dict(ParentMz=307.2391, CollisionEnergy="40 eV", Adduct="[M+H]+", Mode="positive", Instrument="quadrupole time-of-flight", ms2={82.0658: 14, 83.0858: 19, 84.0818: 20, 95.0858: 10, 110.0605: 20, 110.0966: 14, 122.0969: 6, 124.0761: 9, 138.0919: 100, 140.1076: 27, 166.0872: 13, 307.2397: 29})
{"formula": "C18H30N2O2", "smiles": "CCc1noc(CC)c1CC(=O)NCC1(CC)CCCCC1"}
